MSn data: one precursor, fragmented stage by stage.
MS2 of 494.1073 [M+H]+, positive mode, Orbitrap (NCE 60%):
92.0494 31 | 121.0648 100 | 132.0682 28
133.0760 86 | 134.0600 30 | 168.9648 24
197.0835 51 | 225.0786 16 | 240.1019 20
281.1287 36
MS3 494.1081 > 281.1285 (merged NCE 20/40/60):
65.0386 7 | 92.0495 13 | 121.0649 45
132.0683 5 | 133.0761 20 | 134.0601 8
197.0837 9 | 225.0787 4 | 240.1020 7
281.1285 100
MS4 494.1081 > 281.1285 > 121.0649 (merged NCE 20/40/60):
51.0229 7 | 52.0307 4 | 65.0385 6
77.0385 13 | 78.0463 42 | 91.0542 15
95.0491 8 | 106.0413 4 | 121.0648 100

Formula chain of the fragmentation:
C25H25BrN3O3+ -(C8H8BrNO)-> C17H17N2O2+ -(C9H8N2O)-> C8H9O+
{"formula": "C25H24BrN3O3", "smiles": "COc1ccc(CC(=O)Nc2ccc(C(C)=NNC(=O)Cc3ccc(Br)cc3)cc2)cc1", "name": "N-(4-{N-[(4-bromophenyl)acetyl]ethanehydrazonoyl}phenyl)-2-(4-methoxyphenyl)acetamide"}
